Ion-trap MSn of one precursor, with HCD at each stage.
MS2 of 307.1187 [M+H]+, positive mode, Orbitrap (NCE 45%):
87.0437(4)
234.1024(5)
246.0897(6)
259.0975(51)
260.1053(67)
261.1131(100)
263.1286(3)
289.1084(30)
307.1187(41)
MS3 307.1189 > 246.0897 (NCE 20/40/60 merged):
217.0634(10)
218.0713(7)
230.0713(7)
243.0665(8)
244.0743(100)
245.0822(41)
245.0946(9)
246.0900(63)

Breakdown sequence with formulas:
C17H15N4O2+ -(C2H5O2)-> C15H10N4+
Q: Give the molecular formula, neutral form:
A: C17H14N4O2
Q: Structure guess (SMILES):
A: Cc1ccc(C(=O)O)cc1Nc1nccc(-c2cccnc2)n1
